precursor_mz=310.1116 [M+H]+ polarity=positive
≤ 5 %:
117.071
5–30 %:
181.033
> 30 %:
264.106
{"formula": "C15H19NO4S", "fragments": "264.106 C14H18NO2S+; 181.033 C9H9O2S+; 117.071 C9H9+", "groups": "carboxylic acid, sulfonamide, benzene ring, pyrrolidine", "smiles": "CC1CCN(S(=O)(=O)c2ccc3c(c2)CCC3)C1C(=O)O", "instrument": "Bruker timsTOF Pro 2", "collision_energy": "20 eV", "ccs": "167.1"}
